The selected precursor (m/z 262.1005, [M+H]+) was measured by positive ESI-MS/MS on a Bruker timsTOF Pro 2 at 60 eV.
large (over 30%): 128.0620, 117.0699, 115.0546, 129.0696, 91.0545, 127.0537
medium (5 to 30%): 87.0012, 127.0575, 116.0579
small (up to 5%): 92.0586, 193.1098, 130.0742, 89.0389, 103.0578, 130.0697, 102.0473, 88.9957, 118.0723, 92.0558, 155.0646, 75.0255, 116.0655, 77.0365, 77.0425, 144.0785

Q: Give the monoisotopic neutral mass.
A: 261.0936
Q: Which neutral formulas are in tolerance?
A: C11H17FNO3P (+0.8 ppm), C13H15N3OS (-1.4 ppm), C8H18F2NO4P (-3.6 ppm); 21 CHNOPSFCl formulas within 10 ppm
Q: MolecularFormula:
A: C13H15N3OS
Q: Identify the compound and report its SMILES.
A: OCC1(NCc2nncs2)Cc2ccccc2C1
